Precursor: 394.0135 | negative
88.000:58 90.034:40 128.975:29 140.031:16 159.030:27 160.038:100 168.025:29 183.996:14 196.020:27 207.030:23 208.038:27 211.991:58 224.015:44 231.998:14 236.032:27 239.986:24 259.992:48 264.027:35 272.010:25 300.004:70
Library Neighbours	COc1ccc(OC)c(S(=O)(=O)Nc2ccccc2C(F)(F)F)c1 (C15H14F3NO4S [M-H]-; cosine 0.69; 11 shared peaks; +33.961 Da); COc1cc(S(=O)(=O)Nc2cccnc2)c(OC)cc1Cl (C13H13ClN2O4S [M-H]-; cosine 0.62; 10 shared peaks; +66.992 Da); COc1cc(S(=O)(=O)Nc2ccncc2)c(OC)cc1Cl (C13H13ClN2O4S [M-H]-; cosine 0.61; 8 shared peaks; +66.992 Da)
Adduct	[M-H]-
Candidate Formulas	C15H13ClF3NO4S (+0.5 ppm), C8H13ClF3N7O2S2 (-1.3 ppm), C11H12ClFN5O6P (+2.5 ppm), C13H9N5O8S (+9.1 ppm); 206 CHNOPSFCl formulas within 10 ppm
Formula	C15H13ClF3NO4S
Precursor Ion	C15H12ClF3NO4S-
Smiles	N(c1ccccc1C(F)(F)F)S(=O)(=O)c1cc(OC)c(Cl)cc1OC
Instrument	Bruker timsTOF Pro 2
Collision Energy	60 eV
Ccs	177.0
